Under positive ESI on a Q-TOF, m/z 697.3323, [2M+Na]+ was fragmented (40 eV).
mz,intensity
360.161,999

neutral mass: 337.1712
formula: C18H27NO3S
precursor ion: C36H54N2NaO6S2+
